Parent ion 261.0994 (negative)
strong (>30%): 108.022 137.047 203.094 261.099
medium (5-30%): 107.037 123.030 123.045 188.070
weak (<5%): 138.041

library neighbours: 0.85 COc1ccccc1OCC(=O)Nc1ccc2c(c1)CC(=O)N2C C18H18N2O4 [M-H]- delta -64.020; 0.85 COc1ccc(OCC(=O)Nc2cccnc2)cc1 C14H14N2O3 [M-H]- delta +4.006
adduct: [M-H]-
candidate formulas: C12H14N4O3 (+0.3 ppm), C12H22O2S2 (+2.1 ppm), C9H18ClF3N2O (+2.7 ppm), C7H17F3N4OS (-3.2 ppm), C7H14F4N4O2 (+5.3 ppm); 16 CHNOPSFCl formulas within 10 ppm
formula: C12H14N4O3
smiles: COc1ccccc1OCC(=O)Nc1n[nH]c(C)n1
instrument: Bruker timsTOF Pro 2
collision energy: 20/40/60 eV combined
ccs: 161.4
